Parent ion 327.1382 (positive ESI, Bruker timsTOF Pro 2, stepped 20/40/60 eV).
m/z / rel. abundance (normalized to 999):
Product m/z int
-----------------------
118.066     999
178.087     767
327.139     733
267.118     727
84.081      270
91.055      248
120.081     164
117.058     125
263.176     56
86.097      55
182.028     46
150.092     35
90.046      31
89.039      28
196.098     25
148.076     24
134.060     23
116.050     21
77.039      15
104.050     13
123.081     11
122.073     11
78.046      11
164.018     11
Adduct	[M+H]+
Formula	C15H22N2O4S
Smiles	COC(=O)CNc1ccc(C)c(S(=O)(=O)N2CCCCC2)c1
Name	methyl 2-{[4-methyl-3-(piperidine-1-sulfonyl)phenyl]amino}acetate
